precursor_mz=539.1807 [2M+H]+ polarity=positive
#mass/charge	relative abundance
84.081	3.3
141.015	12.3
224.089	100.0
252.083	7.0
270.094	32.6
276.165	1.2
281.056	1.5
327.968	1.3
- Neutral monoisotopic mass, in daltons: 269.0863
- Elemental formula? C13H13F2NO3
- Any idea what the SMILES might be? O=C(c1cc(F)ccc1F)N1CCCCC1C(=O)O
- Substance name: (2R)-1-(2,5-difluorobenzoyl)piperidine-2-carboxylic acid
- MS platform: Bruker timsTOF Pro 2
- Energy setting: 40 eV
- CCS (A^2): 214.9
